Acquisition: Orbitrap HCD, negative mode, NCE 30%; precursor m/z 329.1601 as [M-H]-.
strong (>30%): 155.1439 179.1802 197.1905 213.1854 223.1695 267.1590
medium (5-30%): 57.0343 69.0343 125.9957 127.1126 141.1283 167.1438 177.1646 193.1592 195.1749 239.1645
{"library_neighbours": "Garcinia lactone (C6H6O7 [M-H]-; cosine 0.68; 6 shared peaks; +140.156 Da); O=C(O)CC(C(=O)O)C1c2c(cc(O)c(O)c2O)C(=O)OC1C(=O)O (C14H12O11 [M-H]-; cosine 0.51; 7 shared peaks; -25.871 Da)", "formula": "C16H26O7", "class": "Tricarboxylic acids and derivatives", "smiles": "C(C)CCCCCCCCC1C(=O)OC(C(=O)O)C1(O)C(=O)O"}
